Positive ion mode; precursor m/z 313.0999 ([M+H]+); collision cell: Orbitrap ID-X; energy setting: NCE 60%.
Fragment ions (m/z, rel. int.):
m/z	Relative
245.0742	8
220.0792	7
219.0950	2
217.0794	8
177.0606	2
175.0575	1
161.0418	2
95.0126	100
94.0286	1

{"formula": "C17H16N2O2S", "smiles": "Cc1ccc(-c2c(C)sc(=NC(=O)c3ccco3)n2C)cc1"}
